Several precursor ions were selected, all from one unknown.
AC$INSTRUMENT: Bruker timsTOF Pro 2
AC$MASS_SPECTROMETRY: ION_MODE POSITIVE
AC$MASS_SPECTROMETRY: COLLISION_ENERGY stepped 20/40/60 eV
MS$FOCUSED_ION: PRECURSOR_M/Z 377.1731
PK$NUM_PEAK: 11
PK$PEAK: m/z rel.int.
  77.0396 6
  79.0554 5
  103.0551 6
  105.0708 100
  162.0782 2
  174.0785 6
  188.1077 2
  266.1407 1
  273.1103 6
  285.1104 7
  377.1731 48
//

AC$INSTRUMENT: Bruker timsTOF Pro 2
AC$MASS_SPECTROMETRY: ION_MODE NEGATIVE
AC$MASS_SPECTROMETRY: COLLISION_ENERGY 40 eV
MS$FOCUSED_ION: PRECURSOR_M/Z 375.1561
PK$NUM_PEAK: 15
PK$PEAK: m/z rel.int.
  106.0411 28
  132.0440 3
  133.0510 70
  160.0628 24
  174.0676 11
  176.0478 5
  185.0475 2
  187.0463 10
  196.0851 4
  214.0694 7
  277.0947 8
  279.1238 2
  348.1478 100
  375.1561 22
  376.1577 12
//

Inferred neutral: 376.1658 from 377.1731 as [M+H]+, 376.1634 from 375.1561 as [M-H]-
formula: C20H20N6O2
fragments: from the [M+H]+ precursor, 285.1104 C13H13N6O2+, 273.1103 C12H13N6O2+, 174.0785 C8H8N5+, 105.0708 C8H9+, 103.0551 C8H7+
smiles: Cc1ccc(CN2C(=O)CCC2C(=O)Nc2cnn(-c3ncccn3)c2)cc1
